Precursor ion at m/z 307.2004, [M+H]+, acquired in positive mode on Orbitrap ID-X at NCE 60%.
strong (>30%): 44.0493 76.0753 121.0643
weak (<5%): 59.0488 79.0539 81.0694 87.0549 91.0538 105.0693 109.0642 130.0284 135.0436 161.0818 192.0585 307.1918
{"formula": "C17H26N2O3", "groups": "methoxy, urea, benzene ring", "smiles": "COCCNC(=O)NCC1(c2ccc(OC)cc2)CCCC1"}
